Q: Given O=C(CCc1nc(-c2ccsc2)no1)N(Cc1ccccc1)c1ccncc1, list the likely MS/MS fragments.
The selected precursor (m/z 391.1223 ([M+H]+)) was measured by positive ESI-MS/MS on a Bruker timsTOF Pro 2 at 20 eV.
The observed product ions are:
91.0546 57 C7H7+
96.0448 6
185.1082 14 C12H13N2+
186.0929 36
267.1135 3
296.0857 41 C16H14N3OS+
391.1223 100 C21H19N4O2S+
Ion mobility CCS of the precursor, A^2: 190.0
